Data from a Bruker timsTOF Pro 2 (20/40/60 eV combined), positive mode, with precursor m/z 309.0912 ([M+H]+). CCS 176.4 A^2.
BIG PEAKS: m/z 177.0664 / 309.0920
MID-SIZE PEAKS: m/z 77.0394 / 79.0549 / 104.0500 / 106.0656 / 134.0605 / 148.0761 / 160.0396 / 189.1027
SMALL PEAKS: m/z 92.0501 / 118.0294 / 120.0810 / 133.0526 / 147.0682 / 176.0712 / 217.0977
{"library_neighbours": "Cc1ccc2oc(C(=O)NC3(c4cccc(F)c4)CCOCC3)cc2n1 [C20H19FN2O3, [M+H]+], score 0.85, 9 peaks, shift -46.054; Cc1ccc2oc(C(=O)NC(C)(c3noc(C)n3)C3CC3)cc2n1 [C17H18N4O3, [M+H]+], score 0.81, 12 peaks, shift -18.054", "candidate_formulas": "C11H17FN2O5S (-1.0 ppm), C14H16N2O4S (+2.7 ppm), C11H17F5O2S (-9.8 ppm); 66 CHNOPSFCl formulas within 10 ppm", "formula": "C14H16N2O4S", "precursor_ion": "C14H17N2O4S+", "fragments": "189.1027 C11H13N2O+; 177.0664 C9H9N2O2+; 160.0396 C9H6NO2+; 134.0605 C8H8NO+; 106.0656 C7H8N+; 104.0500 C7H6N+", "smiles": "c12ccc(C)nc1cc(C(=O)NC1(C)CCS(=O)(=O)C1)o2"}
